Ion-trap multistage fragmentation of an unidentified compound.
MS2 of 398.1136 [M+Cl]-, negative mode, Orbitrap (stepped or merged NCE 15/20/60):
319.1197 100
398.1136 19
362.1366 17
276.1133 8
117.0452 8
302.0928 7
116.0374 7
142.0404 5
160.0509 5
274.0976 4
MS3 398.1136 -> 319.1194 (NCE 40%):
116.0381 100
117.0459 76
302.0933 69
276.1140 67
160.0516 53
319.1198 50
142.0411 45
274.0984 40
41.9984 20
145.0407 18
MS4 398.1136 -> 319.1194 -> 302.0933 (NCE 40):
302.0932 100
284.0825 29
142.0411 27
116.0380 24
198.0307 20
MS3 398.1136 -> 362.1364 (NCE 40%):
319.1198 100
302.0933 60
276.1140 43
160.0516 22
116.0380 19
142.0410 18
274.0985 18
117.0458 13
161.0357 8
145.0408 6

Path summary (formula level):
C18H17ClN7O2- -(ClH)-> C18H16N7O2-
formula	C18H17N7O2
smiles	NC(=O)C1Cc2ccccc2CN1C(=O)c1cccc(-n2nnnc2N)c1
